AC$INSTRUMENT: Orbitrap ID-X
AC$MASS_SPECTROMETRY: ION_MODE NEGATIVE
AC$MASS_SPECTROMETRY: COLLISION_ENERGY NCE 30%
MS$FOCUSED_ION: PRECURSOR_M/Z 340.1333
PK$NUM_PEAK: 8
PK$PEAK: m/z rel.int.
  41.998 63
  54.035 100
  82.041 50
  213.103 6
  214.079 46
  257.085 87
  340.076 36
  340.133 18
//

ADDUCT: [M-H]-
FORMULA: C16H16FN7O
SMILES: c1cc(-c2nnc3n2CC(NC(=O)c2cnnn2C)CC3)ccc1F
